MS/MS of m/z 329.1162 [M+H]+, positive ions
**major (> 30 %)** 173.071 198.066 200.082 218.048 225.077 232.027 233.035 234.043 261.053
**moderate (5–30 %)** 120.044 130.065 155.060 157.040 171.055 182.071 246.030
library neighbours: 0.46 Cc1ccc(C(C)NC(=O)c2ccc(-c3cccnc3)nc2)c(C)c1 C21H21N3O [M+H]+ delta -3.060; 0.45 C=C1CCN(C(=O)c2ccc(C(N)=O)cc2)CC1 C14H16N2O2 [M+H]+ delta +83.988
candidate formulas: C17H17ClN4O (-0.5 ppm), C14H20N2O5S (-1.1 ppm), C15H21FN2OS2 (+3.0 ppm); 33 CHNOPSFCl formulas within 5 ppm
formula: C17H17ClN4O
precursor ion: C17H18ClN4O+
smiles: CN1C(=O)c2ccccc2N(C2CCCC2)c2nc(Cl)ncc21
name: 2-chloro-11-cyclopentyl-5-methyl-5H-benzo[e]pyrimido[5,4-b][1,4]diazepin-6(11H)-one
instrument: Orbitrap ID-X
collision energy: 60% (normalized)
